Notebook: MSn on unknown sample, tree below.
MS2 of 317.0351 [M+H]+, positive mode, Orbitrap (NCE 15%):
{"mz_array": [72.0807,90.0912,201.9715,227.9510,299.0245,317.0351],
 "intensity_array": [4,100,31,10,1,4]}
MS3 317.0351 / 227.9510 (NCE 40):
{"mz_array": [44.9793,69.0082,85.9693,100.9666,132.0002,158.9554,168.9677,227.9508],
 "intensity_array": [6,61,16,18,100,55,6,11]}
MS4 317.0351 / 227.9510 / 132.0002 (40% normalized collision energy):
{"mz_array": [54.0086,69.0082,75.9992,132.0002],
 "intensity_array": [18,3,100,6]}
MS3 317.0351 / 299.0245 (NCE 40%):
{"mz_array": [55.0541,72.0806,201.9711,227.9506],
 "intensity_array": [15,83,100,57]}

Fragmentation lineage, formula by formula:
C8H12F3N4O2S2+, minus C4H11NO gives C4HF3N3OS2+
C8H12F3N4O2S2+, minus H2O gives C8H10F3N4OS2+
formula: C8H11F3N4O2S2
smiles: CC(CO)CNC(=O)Nc1nnc(SC(F)(F)F)s1
